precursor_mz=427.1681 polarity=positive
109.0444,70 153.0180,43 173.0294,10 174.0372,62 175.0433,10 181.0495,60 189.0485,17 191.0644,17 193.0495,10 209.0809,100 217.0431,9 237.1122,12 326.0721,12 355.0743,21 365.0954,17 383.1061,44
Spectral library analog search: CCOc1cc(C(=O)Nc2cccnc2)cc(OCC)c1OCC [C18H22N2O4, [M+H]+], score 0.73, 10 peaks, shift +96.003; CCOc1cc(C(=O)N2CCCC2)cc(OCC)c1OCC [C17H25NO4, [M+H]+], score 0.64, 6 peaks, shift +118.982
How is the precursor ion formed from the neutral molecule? [M+H]+
Formulas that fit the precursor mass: C23H26N2O4S (-1.2 ppm), C23H23F5O2 (-2.3 ppm), C15H25ClF6N4O (-3.0 ppm); 98 CHNOPSFCl formulas within 5 ppm
Write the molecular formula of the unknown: C23H26N2O4S
Fragment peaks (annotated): 383.1061 C20H19N2O4S+, 209.0809 C11H13O4+, 174.0372 C10H8NS+
Best-matching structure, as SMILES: CCOc1cc(C(=O)NCc2cncc(-c3ccsc3)c2)cc(OCC)c1OCC
MS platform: Orbitrap ID-X
Which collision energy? NCE 60
